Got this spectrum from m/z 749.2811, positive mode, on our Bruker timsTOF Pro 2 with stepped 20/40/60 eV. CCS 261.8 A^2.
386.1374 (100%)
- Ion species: [2M+Na]+
- Neutral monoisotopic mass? 363.1471
- Which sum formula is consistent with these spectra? C22H21NO4
- What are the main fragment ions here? 386.1374 C22H21NNaO4+
